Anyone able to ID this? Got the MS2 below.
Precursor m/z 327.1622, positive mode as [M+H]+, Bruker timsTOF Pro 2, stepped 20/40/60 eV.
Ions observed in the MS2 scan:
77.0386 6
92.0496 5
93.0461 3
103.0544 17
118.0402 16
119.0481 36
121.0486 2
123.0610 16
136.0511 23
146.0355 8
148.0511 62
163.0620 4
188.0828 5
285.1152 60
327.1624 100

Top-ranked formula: C18H19FN4O
Which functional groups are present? amide, benzene ring, pyridine, pyrazole, aryl fluoride
SMILES: CC(C)n1ncc2cc(C(=O)NCCc3ccc(F)cc3)cnc21
